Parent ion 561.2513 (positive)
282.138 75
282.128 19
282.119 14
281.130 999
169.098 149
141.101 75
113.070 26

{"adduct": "[2M+H]+", "neutral_mass": "280.1223", "formula": "C14H17FN2O3", "precursor_ion": "C28H35F2N4O6+", "groups": "lactam; benzene ring; piperazine; aryl fluoride", "smiles": "CCN1CCN(CCOc2ccccc2F)C(=O)C1=O", "instrument": "Bruker timsTOF Pro 2", "collision_energy": "40 eV", "ccs": "225.8"}
